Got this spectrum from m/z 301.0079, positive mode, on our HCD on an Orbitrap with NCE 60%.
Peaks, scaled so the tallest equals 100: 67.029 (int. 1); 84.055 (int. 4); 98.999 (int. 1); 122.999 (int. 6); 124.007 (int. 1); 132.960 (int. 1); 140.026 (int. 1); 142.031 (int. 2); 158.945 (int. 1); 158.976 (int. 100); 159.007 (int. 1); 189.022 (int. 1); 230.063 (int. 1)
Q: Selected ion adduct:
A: [M+H]+
Q: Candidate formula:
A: C11H10Cl2N4S
Q: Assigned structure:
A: Nc1cc(N)nc(SCc2ccc(Cl)c(Cl)c2)n1
